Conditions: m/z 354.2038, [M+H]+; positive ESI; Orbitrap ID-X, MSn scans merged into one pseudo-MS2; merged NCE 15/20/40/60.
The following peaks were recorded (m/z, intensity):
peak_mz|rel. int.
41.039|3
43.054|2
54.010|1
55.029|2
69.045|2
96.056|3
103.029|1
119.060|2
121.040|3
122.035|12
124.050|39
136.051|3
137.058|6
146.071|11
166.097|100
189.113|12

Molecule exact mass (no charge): 353.1964
Which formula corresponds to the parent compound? C18H23N7O
m/z 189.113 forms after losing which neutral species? C8H11N3O
What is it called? 4-(5-cyanopyridin-2-yl)-N-(1-methyl-3-propyl-1H-pyrazol-5-yl)piperazine-1-carboxamide
Identify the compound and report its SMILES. CCCc1cc(NC(=O)N2CCN(c3ccc(C#N)cn3)CC2)n(C)n1
